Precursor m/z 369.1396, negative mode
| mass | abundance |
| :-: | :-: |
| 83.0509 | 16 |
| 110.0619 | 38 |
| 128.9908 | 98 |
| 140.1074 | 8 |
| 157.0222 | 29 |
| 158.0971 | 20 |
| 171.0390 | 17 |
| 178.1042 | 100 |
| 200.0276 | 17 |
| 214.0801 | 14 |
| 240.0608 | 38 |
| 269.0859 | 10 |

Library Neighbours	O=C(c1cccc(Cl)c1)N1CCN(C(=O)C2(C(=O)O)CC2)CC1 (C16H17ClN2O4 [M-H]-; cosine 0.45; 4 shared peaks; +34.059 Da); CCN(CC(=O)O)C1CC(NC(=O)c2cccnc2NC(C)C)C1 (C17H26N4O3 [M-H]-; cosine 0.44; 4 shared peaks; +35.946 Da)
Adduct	[M-H]-
Candidate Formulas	C19H19F5N2 (+0.1 ppm), C17H16F2N8 (+0.7 ppm), C14H25F3N4S2 (-1.1 ppm), C18H24ClFN2O3 (+2.5 ppm), C11H18F4N8O2 (-5.4 ppm); 91 CHNOPSFCl formulas within 10 ppm
Formula	C18H24ClFN2O3
Name	5-{[(3-chloro-4-fluorophenyl)methyl](2-methylpropyl)carbamoyl}piperidine-2-carboxylic acid
Smiles	CC(C)CN(Cc1ccc(F)c(Cl)c1)C(=O)C1CCC(C(=O)O)NC1
Instrument	Bruker timsTOF Pro 2
Collision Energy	40 eV
Ccs	189.1
